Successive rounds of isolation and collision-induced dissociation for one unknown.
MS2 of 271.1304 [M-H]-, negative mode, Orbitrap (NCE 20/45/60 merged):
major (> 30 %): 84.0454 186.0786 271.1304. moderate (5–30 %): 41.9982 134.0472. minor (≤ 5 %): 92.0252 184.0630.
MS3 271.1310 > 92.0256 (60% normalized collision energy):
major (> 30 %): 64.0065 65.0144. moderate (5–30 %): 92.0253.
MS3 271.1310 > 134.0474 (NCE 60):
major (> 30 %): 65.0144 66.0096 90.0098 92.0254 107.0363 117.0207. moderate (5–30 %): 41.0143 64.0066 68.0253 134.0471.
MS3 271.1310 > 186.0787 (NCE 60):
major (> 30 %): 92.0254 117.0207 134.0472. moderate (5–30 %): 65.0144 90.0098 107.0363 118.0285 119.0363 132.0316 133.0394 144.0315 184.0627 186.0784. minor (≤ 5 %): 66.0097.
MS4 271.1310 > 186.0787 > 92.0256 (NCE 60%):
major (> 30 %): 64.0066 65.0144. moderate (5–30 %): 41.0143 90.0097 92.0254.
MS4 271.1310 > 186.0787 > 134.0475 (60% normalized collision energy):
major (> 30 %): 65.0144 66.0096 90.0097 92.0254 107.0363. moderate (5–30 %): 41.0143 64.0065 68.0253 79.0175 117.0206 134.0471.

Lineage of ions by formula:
C13H15N6O- -(C8H11NO)-> C5H4N5-
C13H15N6O- -(C4H7NO)-> C9H8N5- -(C4H4)-> C5H4N5-
{"formula": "C13H16N6O", "smiles": "O=C1CCCN1C1CCN(c2ncnc3nc[nH]c23)C1"}
